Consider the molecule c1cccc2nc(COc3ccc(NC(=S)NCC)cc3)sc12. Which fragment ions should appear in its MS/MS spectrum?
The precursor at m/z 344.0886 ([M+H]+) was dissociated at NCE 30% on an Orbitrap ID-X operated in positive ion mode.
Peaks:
1) 46.0651 (0.11)
2) 88.0214 (0.07)
3) 108.0442 (0.58)
4) 109.0521 (0.12)
5) 148.0214 (0.92)
6) 149.0292 (0.50)
7) 150.0370 (0.35)
8) 163.0865 (0.17)
9) 182.0092 (0.16)
10) 195.0586 (0.16)
11) 209.0204 (0.20)
12) 237.0153 (1.00)
13) 257.0742 (0.30)
14) 299.0306 (0.37)
15) 310.1008 (0.08)
16) 344.0882 (0.09)
